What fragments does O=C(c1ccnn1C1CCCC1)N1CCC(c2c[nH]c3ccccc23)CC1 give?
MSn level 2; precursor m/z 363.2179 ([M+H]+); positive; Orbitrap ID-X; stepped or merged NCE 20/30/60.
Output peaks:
Minor [up to 5%] | 67.0540 / 80.0494 / 156.0805 / 184.1120
Moderate [5 to 30%] | 56.0493 / 124.0505 / 163.0868 / 178.0977 / 201.1387 / 277.1452 / 363.2178
Major [over 30%] | 84.0805 / 95.0236 / 295.1558
